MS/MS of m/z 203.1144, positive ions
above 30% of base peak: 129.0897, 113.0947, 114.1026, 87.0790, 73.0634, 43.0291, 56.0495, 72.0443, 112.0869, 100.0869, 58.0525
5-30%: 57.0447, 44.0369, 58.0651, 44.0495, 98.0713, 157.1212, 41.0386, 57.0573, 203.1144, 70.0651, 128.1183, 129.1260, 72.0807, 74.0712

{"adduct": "[M]+", "formula": "C7H15N4O3+", "name": "(+)-Dinotefuran", "smiles": "CN=C(NCC1CCOC1)N[N+](=O)O", "instrument": "Orbitrap ID-X, MSn scans merged into one pseudo-MS2", "collision_energy": "merged NCE 15/20/40/60"}
